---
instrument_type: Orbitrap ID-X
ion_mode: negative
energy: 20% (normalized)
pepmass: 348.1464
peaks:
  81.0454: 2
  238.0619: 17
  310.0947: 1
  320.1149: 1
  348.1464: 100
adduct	[M-H]-
formula	C19H19N5O2
groups	amide, benzene ring, pyridine, pyrazole
smiles	CCn1nc(C)cc1C(=O)Nc1cccc(C(=O)Nc2ccccn2)c1
